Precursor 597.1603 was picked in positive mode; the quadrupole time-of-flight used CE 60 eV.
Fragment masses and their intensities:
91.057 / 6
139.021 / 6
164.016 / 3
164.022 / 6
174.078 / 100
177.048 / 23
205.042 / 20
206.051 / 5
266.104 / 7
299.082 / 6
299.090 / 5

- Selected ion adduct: [2M+H]+
- What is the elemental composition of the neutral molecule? C16H14N2O2S
- State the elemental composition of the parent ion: C32H29N4O4S2+
- Functional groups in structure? phenol, thioether, benzene ring
- Assigned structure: Oc1ccccc1SCc1nnc(Cc2ccccc2)o1
